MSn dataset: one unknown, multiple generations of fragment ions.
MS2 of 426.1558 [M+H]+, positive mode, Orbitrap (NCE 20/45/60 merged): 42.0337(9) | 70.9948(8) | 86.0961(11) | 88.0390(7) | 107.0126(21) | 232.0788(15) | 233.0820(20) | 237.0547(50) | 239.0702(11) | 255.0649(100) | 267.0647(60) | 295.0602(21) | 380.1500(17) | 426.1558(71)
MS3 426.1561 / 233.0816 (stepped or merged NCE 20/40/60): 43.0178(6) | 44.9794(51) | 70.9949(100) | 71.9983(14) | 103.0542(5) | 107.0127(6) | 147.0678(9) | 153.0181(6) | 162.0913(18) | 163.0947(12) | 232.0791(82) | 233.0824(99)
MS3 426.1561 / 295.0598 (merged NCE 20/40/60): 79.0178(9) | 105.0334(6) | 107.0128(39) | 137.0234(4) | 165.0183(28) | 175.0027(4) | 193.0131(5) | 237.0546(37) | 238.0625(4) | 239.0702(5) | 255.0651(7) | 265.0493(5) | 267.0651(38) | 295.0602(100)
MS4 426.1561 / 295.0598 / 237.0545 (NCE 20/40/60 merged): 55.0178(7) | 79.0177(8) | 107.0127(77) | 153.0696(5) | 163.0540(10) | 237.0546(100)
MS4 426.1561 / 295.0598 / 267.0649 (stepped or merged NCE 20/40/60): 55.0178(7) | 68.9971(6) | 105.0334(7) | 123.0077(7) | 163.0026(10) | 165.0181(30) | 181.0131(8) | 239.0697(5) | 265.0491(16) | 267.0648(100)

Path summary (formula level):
C23H24NO7+, minus C6H13NO2 gives C17H11O5+, minus C2H2O2 gives C15H9O3+
C23H24NO7+, minus C6H13NO2 gives C17H11O5+, minus CO gives C16H11O4+
{"formula": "C23H23NO7", "class": "Phenylpropanoids and polyketides > Flavonoids > Flavones", "smiles": "O=C(COc1cc(O)c2c(=O)cc(-c3ccccc3)oc2c1)NC(CC(C)C)C(=O)O"}
